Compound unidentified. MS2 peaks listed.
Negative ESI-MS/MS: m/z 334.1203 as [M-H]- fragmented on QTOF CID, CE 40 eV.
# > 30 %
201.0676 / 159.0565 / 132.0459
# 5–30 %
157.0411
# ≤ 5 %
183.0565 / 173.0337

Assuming [M-H]-, what neutral mass results? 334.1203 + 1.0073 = 335.1276 Da.
Within 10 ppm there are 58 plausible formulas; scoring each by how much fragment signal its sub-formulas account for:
C12H17N9OS -0.3 ppm, 100%
C16H18FN3O4 -1.7 ppm, 100%
C19H17N3O3 +1.7 ppm, 100%
Fragment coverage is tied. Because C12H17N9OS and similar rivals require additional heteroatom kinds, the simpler C19H17N3O3 is chosen (+1.7 ppm; RDBE 13).
Product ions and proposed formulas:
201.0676 C11H9N2O2-, loss of C8H7NO
159.0565 C9H7N2O-, loss of C10H9NO2
157.0411 C9H5N2O-, loss of C10H11NO2
132.0459 C8H6NO-, loss of C11H10N2O2
So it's Cc1ccc2oc(C(=O)Nc3ccc4c(c3)CCCC(=O)N4)cc2n1, which fits C19H17N3O3.
